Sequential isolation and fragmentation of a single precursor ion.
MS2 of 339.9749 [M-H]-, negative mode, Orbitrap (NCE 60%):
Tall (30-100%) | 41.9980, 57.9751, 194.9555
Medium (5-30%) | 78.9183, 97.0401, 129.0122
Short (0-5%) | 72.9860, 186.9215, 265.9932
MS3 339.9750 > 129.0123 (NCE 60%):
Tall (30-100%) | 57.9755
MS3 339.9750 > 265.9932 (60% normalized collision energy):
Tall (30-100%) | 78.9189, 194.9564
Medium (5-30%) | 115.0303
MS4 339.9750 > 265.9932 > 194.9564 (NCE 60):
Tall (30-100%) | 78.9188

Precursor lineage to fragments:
C12H11BrN3O2S- -(C8H6BrNO)-> C4H5N2OS-
{"formula": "C12H12BrN3O2S", "smiles": "CCc1nnc(SCC(=O)Nc2cccc(Br)c2)o1", "name": "N-(3-bromophenyl)-2-[(5-ethyl-1,3,4-oxadiazol-2-yl)sulfanyl]acetamide"}
